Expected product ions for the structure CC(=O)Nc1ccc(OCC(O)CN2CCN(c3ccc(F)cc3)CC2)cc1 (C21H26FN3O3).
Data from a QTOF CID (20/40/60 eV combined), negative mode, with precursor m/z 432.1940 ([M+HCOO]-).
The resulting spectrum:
MAJOR (> 30 %): [386.189 [C21H25FN3O3-]; 149.047]
MODERATE (5–30 %): [134.023 [C7H4NO2-]]
MINOR (≤ 5 %): [106.030 [C6H4NO-]]
